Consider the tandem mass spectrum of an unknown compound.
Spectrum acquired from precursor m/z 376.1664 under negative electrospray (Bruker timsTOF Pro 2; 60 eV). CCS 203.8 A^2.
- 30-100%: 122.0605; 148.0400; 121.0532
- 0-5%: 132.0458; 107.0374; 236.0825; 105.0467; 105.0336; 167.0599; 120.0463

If [M-H]- is correct, the neutral compound is 376.1664 + 1.0073 = 377.1737 Da.
Against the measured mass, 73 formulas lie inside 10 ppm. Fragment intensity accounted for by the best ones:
C12H21F2N9O3 +0.4 ppm, 100%
C22H23N3O3 -0.7 ppm, 100%
C16H24N7O2P +2.0 ppm, 100%
C15H23N9OS -2.5 ppm, 100%
C15H20FN9O2 +3.4 ppm, 100%
Rather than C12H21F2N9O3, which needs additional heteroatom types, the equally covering C22H23N3O3 is selected (-0.7 ppm, RDBE 13).
Annotated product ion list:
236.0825 C14H10N3O-, loss of C8H12O2
148.0400 C8H6NO2-, loss of C14H16N2O
132.0458 C8H6NO-, loss of C14H16N2O2
122.0605 C7H8NO-, loss of C15H14N2O2
121.0532 C7H7NO-, loss of C15H15N2O2
107.0374 C6H5NO-, loss of C16H17N2O2
105.0467 C6H5N2-, loss of C16H17NO3
Substructures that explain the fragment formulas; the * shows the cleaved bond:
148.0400 *C(=O)Nc1ccc(C)cc1O
132.0458 *C(=O)Nc1ccc(C)cc1*
122.0605 *Nc1ccc(C)cc1O
121.0532 *Nc1ccc(C)cc1O
Confirmed: Cc1ccc(NC(=O)C2CCOC2c2cnn(Cc3ccccc3)c2)c(O)c1 (C22H23N3O3).
